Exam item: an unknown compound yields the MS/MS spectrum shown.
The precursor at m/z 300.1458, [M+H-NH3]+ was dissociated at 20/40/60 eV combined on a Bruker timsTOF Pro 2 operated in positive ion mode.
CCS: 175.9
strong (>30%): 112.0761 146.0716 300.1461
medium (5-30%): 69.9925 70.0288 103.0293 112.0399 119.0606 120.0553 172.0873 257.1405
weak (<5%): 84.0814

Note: [M+H-NH3]+ assumed; M = 300.1458 + 16.0193 = 316.1651 Da.
Q: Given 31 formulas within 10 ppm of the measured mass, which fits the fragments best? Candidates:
C15H20N6O2 +0.9 ppm, 96%
C12H21FN6O3 -2.7 ppm, 83%
C13H25N4O3P -4.3 ppm, 83%
C13H19F3N6 +8.7 ppm, 60%
C12H24N6O2S -9.7 ppm, 83%
Of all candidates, C15H20N6O2 explains the product ions best (+0.9 ppm, RDBE 9).
Annotated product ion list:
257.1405 C14H17N4O+, loss of isocyanic acid (CHNO)
172.0873 C10H10N3+, loss of C5H8N2O2
146.0716 C8H8N3+, loss of C7H10N2O2
112.0761 C6H10NO+, loss of C9H8N4O
103.0293 C6H3N2+, loss of C9H15N3O2
These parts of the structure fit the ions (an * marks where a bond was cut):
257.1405 *C(=O)CCCN1CCN(c2cc(C#N)ccn2)CC1
172.0873 *CCN(CC*)c1cc(C#N)ccn1
103.0293 *c1cc(C#N)ccn1
Formula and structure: C15H20N6O2; N#Cc1ccnc(N2CCN(CCCC(=O)NC(N)=O)CC2)c1
Positional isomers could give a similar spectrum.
